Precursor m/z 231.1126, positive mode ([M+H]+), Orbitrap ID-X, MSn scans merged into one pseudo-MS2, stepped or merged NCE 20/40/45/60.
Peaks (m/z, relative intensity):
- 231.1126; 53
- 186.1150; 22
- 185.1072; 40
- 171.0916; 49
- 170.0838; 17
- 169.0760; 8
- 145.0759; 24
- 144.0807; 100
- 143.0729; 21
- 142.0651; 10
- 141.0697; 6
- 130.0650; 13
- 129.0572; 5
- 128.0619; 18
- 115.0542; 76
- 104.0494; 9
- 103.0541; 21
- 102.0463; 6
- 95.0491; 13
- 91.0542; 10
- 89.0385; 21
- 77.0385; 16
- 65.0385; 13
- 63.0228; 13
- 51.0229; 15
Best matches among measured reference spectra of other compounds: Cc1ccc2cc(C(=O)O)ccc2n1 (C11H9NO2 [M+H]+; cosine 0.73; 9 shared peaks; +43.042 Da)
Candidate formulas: C13H14N2O2 (-0.9 ppm), C8H15ClN6 (+2.8 ppm), C8H14F4N2O (+4.8 ppm); 7 CHNOPSFCl formulas within 5 ppm
From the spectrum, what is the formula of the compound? C13H14N2O2
Major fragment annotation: 186.1150 C12H14N2+, 185.1072 C12H13N2+, 171.0916 C11H11N2+, 170.0838 C11H10N2+, 142.0651 C10H8N+, 103.0541 C8H7+, 89.0385 C7H5+, 77.0385 C6H5+
Losses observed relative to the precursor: CH2O2 (formic acid (or H2O + CO)) to 185.1072; C2H4O2 (acetic acid) to 171.0916
Is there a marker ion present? 91.0542 = benzyl/tropylium, 77.0385 = phenyl
Rings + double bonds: 8
Give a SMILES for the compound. Cc1cc(C)n(-c2ccc(CC(=O)O)cc2)n1
